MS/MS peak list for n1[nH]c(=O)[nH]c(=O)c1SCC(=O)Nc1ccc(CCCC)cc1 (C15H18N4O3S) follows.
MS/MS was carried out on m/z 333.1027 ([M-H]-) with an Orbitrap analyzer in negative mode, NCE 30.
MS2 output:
S >30%: 333.1018 [C15H17N4O3S-], 183.9813 [C5H2N3O3S-], 41.9980 [CNO-], 140.9756 [C4HN2O2S-], 86.9903, 259.1191, 289.1122 [C14H17N4OS-], 220.0792 [C12H14NOS-] | M 5-30%: 57.9750 [CNS-], 142.9786 [C3HN3O2S-], 228.1024, 58.9955 [C2H3S-], 158.0020 [C4H4N3O2S-], 114.9965, 143.9867 [C3H2N3O2S-], 290.0957, 96.0082, 243.1145, 173.1078, 186.0918
